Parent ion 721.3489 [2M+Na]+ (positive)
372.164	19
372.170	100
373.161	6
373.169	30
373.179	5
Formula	C18H24FN3O3
Precursor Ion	C36H48F2N6NaO6+
Rdbe	8
Instrument	Bruker timsTOF Pro 2
Collision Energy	20 eV
Ccs	262.3
